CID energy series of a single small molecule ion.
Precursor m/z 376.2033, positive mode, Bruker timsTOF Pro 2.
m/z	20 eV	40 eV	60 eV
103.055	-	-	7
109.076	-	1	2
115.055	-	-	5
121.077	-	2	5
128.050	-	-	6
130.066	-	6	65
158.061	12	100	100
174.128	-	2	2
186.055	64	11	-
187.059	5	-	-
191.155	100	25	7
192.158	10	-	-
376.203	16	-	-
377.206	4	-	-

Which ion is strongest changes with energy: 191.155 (C12H19N2+) at the low end, 158.061 (C10H8NO+) at the high end.
1. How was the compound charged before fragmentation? [M+H]+
2. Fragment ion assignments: 191.155 C12H19N2+; 186.055 C11H8NO2+; 158.061 C10H8NO+; 130.066 C9H8N+
3. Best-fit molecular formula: C23H25N3O2
4. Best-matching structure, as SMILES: O=C(Cc1cc2ccccc2[nH]c1=O)Nc1cccc(N2CCCCCC2)c1
